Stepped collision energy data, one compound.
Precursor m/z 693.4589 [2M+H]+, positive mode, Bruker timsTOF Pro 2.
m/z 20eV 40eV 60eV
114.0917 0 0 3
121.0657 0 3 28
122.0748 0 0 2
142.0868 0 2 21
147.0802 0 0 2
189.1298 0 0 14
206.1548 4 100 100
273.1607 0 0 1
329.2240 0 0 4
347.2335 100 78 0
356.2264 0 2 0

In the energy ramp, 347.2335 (C20H31N2O3+) starts as the base peak and 206.1548 (C13H20NO+) ends as it.
{"fragments": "347.2335 C20H31N2O3+, 206.1548 C13H20NO+, 142.0868 C7H12NO2+, 121.0657 C8H9O+", "formula": "C20H30N2O3", "name": "N-{2-[2-(4-methoxyphenyl)azepan-1-yl]-2-oxoethyl}-2,2-dimethylpropanamide", "smiles": "COc1ccc(C2CCCCCN2C(=O)CNC(=O)C(C)(C)C)cc1"}
